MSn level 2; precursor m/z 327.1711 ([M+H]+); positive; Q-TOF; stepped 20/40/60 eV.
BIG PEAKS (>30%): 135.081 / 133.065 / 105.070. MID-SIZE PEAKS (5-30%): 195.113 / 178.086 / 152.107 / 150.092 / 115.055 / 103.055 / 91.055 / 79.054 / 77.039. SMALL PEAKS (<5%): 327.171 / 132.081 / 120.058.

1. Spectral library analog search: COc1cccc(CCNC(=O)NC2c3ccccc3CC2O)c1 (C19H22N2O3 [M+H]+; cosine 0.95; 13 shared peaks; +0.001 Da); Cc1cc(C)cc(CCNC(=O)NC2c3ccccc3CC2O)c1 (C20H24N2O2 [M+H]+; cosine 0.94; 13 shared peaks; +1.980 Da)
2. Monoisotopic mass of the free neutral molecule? 326.1630
3. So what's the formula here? C19H22N2O3
4. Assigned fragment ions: 195.113 C10H15N2O2+; 150.092 C9H12NO+; 135.081 C9H11O+; 133.065 C9H9O+; 105.070 C8H9+; 103.055 C8H7+; 79.054 C6H7+; 77.039 C6H5+
5. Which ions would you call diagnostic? 91.055 = benzyl/tropylium; 77.039 = phenyl
6. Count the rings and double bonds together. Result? 10
7. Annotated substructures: alcohol; methoxy; urea; benzene ring
8. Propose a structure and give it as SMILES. COc1ccccc1CCNC(=O)NC1c2ccccc2CC1O
